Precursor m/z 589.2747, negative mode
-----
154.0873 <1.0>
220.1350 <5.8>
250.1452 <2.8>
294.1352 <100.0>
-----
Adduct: [2M-H]-
Neutral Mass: 295.1420
Formula: C15H21NO5
Fragments: 294.1352 C15H20NO5-; 220.1350 C13H18NO2-
Rdbe: 6
Groups: carboxylic acid, amide, pyrrolidine
Smiles: O=C(C1OCC2CCCC21)N1CC2COCC2(C(=O)O)C1
Instrument: Bruker timsTOF Pro 2
Collision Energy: 40 eV
Ccs: 235.1
